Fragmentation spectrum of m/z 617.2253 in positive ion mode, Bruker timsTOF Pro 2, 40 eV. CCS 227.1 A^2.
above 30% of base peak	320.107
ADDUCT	[2M+Na]+
FORMULA	C15H17F2NO3
